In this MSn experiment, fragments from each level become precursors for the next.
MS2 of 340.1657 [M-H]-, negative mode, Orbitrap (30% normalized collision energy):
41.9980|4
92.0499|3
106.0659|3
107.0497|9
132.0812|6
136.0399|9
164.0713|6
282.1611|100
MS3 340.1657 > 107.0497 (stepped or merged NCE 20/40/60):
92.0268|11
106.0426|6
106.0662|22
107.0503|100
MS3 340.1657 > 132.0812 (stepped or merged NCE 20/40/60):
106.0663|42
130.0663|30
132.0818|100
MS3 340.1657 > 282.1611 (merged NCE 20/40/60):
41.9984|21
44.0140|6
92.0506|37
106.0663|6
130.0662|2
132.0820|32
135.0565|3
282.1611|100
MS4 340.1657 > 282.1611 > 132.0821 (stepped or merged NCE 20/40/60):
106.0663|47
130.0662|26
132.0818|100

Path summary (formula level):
C19H22N3O3- -(C12H15N3O2)-> C7H7O-
C19H22N3O3- -(C10H12N2O3)-> C9H10N-
C19H22N3O3- -(C2H2O2)-> C17H20N3O- -(C8H10N2O)-> C9H10N-
formula: C19H23N3O3
smiles: Cc1cccc(OCC(=O)NCCCNC(=O)c2ccc(C)nc2)c1
